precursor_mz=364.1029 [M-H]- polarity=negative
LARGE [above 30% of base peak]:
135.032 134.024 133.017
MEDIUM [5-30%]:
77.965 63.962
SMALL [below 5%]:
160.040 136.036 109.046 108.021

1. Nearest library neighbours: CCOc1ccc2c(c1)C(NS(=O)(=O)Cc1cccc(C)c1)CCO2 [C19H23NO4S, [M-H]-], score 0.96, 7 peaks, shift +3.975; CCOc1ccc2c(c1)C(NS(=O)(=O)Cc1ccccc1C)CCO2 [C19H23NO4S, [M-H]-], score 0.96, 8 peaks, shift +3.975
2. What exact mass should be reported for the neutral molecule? 365.1097
3. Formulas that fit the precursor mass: C10H22ClF2N5O3S (+0.5 ppm), C18H20FNO4S (+1.3 ppm), C16H22F3NOS2 (+1.9 ppm), C13H18F3N5O2S (-8.6 ppm); 100 CHNOPSFCl formulas within 10 ppm
4. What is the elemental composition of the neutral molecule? C18H20FNO4S
5. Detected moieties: sulfonamide; benzene ring; aryl fluoride
6. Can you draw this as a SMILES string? CCOc1ccc2c(c1)C(NS(=O)(=O)Cc1ccc(F)cc1)CCO2
7. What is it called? N-(6-ethoxy-3,4-dihydro-2H-1-benzopyran-4-yl)-1-(4-fluorophenyl)methanesulfonamide
8. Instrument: Bruker timsTOF Pro 2
9. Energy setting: 60 eV
10. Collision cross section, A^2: 182.3
